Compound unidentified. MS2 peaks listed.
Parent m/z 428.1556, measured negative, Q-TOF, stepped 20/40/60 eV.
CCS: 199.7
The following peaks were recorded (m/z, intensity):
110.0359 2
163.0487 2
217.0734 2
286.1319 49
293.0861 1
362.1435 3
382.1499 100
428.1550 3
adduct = [M+HCOO]-
formula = C17H20F3N5O2
smiles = N1(c2ncccc2CNC(=O)c2cnn(CCC(F)(F)F)c2)CCOCC1
